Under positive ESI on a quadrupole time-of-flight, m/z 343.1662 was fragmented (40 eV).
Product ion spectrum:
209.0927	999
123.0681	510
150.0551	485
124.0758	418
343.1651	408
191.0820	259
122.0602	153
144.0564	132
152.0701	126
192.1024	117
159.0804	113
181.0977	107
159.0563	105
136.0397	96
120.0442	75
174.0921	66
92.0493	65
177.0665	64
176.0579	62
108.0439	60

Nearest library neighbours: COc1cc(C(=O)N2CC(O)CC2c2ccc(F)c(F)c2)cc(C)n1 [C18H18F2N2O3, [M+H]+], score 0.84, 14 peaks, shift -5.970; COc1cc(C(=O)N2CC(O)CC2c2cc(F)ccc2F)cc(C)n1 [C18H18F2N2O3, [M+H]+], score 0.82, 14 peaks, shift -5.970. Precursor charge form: [M+H]+. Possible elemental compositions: C14H25F3N2O2S (+0.1 ppm), C19H22N2O4 (+2.8 ppm), C16H23F5O2 (-8.5 ppm), C16H24ClFN4O (-9.8 ppm); 57 CHNOPSFCl formulas within 10 ppm. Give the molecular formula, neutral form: C19H22N2O4. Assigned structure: COc1cccc(C2CC(O)CN2C(=O)c2cc(C)nc(OC)c2)c1.
